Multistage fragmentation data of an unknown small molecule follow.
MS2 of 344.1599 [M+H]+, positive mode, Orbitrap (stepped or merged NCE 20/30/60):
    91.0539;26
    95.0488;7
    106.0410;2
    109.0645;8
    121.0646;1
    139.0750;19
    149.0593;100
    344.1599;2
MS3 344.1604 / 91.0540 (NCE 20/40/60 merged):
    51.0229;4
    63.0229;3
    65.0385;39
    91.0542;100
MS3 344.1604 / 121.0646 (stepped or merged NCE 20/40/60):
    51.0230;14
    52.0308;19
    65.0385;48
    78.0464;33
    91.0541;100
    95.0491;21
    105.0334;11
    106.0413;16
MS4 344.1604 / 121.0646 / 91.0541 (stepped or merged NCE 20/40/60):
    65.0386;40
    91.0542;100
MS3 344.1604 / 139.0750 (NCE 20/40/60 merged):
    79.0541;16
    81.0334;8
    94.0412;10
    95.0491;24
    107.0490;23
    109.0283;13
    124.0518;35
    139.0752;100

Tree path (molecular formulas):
C18H22N3O4+, minus C11H15N3O4 gives C7H7+
C18H22N3O4+, minus C10H13N3O3 gives C8H9O+, minus CH2O gives C7H7+
FORMULA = C18H21N3O4
SMILES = COc1cc(C(=O)N2CCN(C(=O)c3ncoc3C)CC2)ccc1C
